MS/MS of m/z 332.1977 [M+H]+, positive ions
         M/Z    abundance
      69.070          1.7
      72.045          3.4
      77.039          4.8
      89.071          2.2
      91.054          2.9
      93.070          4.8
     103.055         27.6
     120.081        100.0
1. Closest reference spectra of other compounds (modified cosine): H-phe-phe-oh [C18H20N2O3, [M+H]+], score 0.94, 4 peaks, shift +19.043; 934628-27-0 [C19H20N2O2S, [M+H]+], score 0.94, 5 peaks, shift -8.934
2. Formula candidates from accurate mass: C10H27ClFN7O2 (+1.6 ppm), C18H25N3O3 (+2.5 ppm), C17H30ClNO3 (-3.0 ppm), C12H26N7O2P (+5.6 ppm), C16H24F3N3O (+9.9 ppm); 24 CHNOPSFCl formulas within 10 ppm
3. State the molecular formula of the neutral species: C18H25N3O3
4. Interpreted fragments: 120.081 C8H10N+; 103.055 C8H7+; 93.070 C7H9+; 77.039 C6H5+; 72.045 C3H6NO+
5. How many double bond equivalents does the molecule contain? 8
6. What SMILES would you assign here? NC(=O)CCNC(=O)C(Cc1ccccc1)NC(=O)C1CCCC1
7. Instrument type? Bruker timsTOF Pro 2
8. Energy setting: 60 eV
9. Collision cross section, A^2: 182.0
